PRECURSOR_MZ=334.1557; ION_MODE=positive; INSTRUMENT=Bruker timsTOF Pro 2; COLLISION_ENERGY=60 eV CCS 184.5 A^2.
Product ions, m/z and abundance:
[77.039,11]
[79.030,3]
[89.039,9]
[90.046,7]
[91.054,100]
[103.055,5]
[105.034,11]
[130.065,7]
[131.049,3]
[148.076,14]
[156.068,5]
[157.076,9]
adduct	[M+H]+
formula	C20H19N3O2
rdbe	13
smiles	O=C(c1ccc(Cn2cccn2)cc1)N1CCOc2ccccc2C1
name	4-{4-[(1H-pyrazol-1-yl)methyl]benzoyl}-2,3,4,5-tetrahydro-1,4-benzoxazepine
